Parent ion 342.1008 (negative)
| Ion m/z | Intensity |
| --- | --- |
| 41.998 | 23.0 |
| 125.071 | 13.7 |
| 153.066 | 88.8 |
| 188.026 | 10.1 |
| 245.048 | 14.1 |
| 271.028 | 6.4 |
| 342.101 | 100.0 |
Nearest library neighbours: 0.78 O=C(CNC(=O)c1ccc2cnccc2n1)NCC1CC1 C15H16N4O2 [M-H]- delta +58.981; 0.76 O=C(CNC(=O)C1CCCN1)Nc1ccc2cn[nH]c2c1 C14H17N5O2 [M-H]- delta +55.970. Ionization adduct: [M-H]-. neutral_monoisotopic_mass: 343.1088. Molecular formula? C18H18ClN3O2. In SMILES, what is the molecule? O=C(CNC(=O)c1cncc(-c2ccc(Cl)cc2)c1)NCC1CC1. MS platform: Orbitrap ID-X. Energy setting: stepped or merged NCE 20/30/60.
